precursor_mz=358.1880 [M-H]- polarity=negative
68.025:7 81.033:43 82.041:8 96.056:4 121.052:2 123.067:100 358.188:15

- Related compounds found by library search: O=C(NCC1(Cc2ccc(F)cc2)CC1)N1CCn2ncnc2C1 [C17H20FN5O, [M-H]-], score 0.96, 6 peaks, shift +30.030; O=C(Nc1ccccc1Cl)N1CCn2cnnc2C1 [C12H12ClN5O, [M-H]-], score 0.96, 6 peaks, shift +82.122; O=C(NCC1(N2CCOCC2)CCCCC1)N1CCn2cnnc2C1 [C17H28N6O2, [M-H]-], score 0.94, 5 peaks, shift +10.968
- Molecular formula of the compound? C18H25N5O3
- Functional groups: methoxy; urea; benzene ring
- Proposed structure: COc1ccc(CC(C)CNC(=O)N2CCn3cnnc3C2)cc1OC
- Instrument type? Orbitrap ID-X
- Energy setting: stepped or merged NCE 15/20/60
